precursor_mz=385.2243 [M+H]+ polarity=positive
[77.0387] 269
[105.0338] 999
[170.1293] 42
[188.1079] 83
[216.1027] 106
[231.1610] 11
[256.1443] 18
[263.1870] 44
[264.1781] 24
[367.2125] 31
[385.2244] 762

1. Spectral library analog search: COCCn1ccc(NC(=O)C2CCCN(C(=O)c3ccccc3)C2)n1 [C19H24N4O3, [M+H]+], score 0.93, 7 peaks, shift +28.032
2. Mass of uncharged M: 384.2161
3. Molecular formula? C21H28N4O3
4. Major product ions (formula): 367.2125 C21H27N4O2+, 263.1870 C14H23N4O+, 216.1027 C13H14NO2+, 188.1079 C12H14NO+, 170.1293 C8H16N3O+, 105.0338 C7H5O+, 77.0387 C6H5+
5. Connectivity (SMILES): COCCn1nc(C)c(NC(=O)C2CCCN(C(=O)c3ccccc3)C2)c1C
6. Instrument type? Bruker timsTOF Pro 2
7. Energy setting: 20/40/60 eV combined
8. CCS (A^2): 197.1
